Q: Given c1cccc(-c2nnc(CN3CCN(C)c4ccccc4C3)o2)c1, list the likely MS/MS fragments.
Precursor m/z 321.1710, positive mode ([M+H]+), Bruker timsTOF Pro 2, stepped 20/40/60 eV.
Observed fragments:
mz <- c(175.124, 132.081, 134.097, 117.058, 321.171, 146.096, 118.065, 144.081, 91.054, 160.100, 145.078, 131.073)
I <- c(1000, 229, 182, 83, 71, 62, 47, 45, 39, 37, 29, 27)
ann <- c("C11H15N2+", "C9H10N+", "C9H12N+", "C8H7N+", "C19H21N4O+", "C10H12N+", "C8H8N+", "C10H10N+", "C7H7+", "C10H12N2+", "C9H9N2+", "C9H9N+")
